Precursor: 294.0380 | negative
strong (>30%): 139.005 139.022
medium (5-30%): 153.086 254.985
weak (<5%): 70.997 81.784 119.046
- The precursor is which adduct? [M-H]-
- If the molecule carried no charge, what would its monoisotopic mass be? 295.0449
- Formula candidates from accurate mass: C12H13N3O2S2 (+1.2 ppm), C10H14ClNO7 (-2.0 ppm), C8H13ClF3NO5 (+6.2 ppm); 58 CHNOPSFCl formulas within 10 ppm
- Molecular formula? C12H13N3O2S2
- Write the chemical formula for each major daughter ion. 139.022 C7H7OS-
- Calculate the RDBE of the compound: 8
- Annotation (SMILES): COC(=O)c1cc(CSc2nnc(C3CC3)[nH]2)cs1
- Instrument: Bruker timsTOF Pro 2
- Collision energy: 40 eV
- Collision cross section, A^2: 252.9
